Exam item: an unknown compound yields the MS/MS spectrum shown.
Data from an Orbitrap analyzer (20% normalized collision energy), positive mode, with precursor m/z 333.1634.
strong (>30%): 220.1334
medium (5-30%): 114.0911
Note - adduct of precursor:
[M+H]+
Which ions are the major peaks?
220.1334 C13H18NO2+, 114.0911 C6H12NO+
Calculated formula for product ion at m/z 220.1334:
C13H18NO2+
From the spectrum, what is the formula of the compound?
C18H24N2O2S
Report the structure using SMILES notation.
CC(C)(C)NC(=O)COc1ccc(CNCc2cccs2)cc1
